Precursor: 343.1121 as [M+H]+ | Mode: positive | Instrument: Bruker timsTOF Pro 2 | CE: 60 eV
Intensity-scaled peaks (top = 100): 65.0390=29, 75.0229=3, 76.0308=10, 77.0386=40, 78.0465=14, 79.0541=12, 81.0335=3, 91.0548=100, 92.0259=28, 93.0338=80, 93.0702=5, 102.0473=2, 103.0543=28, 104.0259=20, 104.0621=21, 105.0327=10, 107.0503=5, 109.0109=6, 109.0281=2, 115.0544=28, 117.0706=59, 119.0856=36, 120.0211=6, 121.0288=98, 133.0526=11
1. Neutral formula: C18H18N2O3S
2. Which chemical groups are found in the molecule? benzene ring
3. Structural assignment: CCc1ccccc1Cc1noc(-c2ccc(S(C)(=O)=O)cc2)n1
